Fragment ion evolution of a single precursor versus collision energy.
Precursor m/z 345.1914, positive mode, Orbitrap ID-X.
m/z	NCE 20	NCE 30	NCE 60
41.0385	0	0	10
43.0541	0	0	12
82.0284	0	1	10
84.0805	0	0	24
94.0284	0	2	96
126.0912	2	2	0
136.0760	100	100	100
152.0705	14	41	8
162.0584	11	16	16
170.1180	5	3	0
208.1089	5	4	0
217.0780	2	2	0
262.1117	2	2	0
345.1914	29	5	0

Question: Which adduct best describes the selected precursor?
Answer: [M+H]+
Question: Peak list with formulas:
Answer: 152.0705 C8H10NO2+, 136.0760 C8H10NO+, 94.0284 C5H4NO+, 43.0541 C3H7+, 41.0385 C3H5+
Question: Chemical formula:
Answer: C18H24N4O3
Question: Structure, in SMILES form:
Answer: CCCn1cccc1C(=O)N1CCC2CCC21c1nnc(COC)o1
